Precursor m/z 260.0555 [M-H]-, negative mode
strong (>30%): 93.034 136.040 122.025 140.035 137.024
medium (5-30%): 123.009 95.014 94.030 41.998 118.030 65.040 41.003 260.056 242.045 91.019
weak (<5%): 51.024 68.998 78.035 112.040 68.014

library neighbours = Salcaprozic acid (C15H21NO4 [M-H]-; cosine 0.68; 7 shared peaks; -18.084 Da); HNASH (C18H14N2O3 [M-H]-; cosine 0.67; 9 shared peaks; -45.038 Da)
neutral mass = 261.0637
candidate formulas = C8H12ClN5O3 (-0.3 ppm), C14H12FNOS (+1.6 ppm), C11H13F2NO2S (-2.8 ppm), C13H11NO5 (-3.6 ppm), C7H16ClNO7 (+4.8 ppm); 10 CHNOPSFCl formulas within 5 ppm
formula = C13H11NO5
fragments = 140.035 C6H6NO3-, 137.024 C7H5O3-, 136.040 C7H6NO2-, 123.009 C6H3O3-, 122.025 C6H4NO2-, 95.014 C5H3O2-, 94.030 C5H4NO-, 93.034 C6H5O-
smiles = O=C(NC1=CC(=O)C2OC2C1O)c1ccccc1O
name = (+)-DHMEQ
instrument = Orbitrap ID-X, MSn scans merged into one pseudo-MS2
collision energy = NCE 15/20/30/40/60 merged
